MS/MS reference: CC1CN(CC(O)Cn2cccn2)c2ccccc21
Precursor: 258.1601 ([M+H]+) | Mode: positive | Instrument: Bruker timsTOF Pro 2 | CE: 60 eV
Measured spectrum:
81.0453 [30]
91.0547 [27]
117.0577 [44]
118.0652 [34]
125.0712 [19]
130.0655 [100]
131.0728 [42]
156.0811 [19]
